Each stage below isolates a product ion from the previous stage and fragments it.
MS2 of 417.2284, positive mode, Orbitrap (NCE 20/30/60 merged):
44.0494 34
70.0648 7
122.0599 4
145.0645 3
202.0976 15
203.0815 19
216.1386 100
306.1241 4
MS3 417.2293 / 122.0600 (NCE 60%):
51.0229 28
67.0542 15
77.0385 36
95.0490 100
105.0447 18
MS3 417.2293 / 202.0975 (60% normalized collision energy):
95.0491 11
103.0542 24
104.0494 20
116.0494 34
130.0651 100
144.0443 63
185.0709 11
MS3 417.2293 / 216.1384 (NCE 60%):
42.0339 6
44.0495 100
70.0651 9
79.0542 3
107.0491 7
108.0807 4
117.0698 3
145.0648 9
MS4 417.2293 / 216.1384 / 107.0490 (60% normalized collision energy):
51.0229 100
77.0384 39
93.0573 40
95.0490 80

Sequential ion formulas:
C25H29N4O2+, minus C18H21N3O gives C7H8NO+
C25H29N4O2+, minus C14H17NO gives C11H12N3O+
C25H29N4O2+, minus C11H11N3O gives C14H18NO+, minus C7H11N gives C7H7O+
1. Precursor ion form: [M+H]+
2. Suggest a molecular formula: C25H28N4O2
3. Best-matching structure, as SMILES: Cc1[nH]c(-c2ccccc2)nc1C(=O)NC1CC2(CCN(C)CC2)Oc2ccccc21
